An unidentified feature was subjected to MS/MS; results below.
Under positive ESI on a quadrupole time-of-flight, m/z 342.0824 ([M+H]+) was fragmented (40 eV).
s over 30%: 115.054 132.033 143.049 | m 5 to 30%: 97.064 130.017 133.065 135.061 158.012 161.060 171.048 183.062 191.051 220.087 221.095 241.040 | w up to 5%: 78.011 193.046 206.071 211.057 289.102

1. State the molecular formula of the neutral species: C15H14ClF2N3O2
2. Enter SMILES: Cn1cc(Cl)c(NC(=O)C2CC2c2ccc(OC(F)F)cc2)n1
